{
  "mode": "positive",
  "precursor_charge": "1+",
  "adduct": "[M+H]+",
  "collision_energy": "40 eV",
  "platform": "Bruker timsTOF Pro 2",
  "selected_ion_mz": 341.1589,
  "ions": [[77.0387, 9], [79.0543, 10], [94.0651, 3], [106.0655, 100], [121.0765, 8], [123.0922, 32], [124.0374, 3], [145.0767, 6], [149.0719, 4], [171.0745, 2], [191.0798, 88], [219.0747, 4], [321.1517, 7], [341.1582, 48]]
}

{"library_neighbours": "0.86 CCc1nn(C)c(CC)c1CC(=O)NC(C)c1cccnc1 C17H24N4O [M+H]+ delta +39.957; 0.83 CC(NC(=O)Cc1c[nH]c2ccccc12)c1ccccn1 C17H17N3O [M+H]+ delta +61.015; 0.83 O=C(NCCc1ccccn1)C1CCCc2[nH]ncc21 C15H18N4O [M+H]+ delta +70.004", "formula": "C16H19F3N4O", "fragments": "191.0798 C8H10F3N2+; 123.0922 C7H11N2+; 106.0655 C7H8N+", "smiles": "Cc1cncc(CNC(=O)Cc2c(C)nn(CC(F)(F)F)c2C)c1"}
